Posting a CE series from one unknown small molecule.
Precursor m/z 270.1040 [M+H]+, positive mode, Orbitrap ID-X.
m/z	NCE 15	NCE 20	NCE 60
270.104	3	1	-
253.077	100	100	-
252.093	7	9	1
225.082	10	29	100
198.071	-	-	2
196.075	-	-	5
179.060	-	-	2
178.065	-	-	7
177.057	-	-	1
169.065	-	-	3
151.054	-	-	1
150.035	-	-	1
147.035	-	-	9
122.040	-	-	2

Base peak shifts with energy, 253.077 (C15H10FN2O+) first, then 225.082 (C14H10FN2+) at the top of the ramp.
1. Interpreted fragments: 253.077 C15H10FN2O+; 225.082 C14H10FN2+
2. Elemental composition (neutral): C15H12FN3O
3. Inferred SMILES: NC1N=C(c2ccccc2)c2cccc(F)c2NC1=O
